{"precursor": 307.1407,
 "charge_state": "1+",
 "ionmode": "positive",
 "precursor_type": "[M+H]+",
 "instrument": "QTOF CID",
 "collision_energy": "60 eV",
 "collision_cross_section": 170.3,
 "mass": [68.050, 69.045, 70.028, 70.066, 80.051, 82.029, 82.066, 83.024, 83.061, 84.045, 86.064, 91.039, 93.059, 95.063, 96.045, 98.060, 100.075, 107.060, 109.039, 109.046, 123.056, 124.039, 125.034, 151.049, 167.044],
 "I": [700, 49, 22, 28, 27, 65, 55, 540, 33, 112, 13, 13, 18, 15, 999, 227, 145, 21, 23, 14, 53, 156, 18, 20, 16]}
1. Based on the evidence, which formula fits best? C14H18N4O4
2. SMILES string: Cc1noc(C2C(C)OCCN2C(=O)c2oc(C)nc2C)n1
